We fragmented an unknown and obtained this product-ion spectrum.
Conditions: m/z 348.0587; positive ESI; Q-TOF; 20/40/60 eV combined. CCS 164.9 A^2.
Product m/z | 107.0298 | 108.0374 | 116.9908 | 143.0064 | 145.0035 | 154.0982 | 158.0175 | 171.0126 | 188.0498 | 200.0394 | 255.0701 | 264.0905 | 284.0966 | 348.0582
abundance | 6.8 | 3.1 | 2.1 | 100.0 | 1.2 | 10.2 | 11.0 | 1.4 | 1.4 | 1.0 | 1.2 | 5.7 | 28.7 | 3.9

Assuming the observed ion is [M+H]+, M is 348.0587 - 1.0073 = 347.0514 Da.
Of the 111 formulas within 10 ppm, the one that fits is C13H15ClFN3O3S (+2.2 ppm, RDBE 7).
Fragment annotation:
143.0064 C7H5ClF+, loss of C6H11N3O3S
108.0374 C7H5F+, loss of C6H11ClN3O3S
107.0298 C7H4F+, loss of C6H12ClN3O3S
The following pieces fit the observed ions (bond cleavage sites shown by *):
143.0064 *Cc1ccc(F)c(Cl)c1
108.0374 *Cc1ccc(F)c(*)c1
107.0298 *Cc1ccc(F)c(*)c1
All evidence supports C13H15ClFN3O3S with the connectivity o1nc(NS(=O)(=O)Cc2ccc(F)c(Cl)c2)nc1C(C)(C)C.
